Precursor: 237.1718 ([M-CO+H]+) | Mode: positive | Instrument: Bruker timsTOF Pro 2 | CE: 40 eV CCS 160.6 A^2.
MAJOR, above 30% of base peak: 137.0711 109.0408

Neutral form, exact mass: 264.1586. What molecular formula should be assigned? C13H20N4O2. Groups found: amide, lactam, pyrazole. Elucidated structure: CCn1cc(C(=O)N2CCCNC(=O)C2C)c(C)n1.
